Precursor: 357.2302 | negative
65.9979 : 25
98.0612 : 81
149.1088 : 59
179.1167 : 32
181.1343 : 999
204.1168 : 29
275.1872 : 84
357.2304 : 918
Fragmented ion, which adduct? [M-H]-
Molecular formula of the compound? C20H30N4O2
SMILES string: CC1CC1C(=O)NC1CCN(C(=O)c2c[nH]nc2C2CCCCC2)CC1
Instrument: Bruker timsTOF Pro 2
Collision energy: 40 eV
CCS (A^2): 196.7
